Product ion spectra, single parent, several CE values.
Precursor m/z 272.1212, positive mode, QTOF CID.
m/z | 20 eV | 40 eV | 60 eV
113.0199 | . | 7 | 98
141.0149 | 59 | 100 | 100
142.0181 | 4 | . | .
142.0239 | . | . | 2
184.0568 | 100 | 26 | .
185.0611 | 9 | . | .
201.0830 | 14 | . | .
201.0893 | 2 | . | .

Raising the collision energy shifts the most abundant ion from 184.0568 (C9H8F2NO+) to 141.0149 (C7H3F2O+).
- What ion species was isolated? [M+H]+
- Major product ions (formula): 201.0830 C9H11F2N2O+, 184.0568 C9H8F2NO+, 141.0149 C7H3F2O+, 113.0199 C6H3F2+
- Which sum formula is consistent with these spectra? C12H15F2N3O2
- Enter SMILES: c1cc(C(=O)NCCNC(=O)NCC)c(F)cc1F
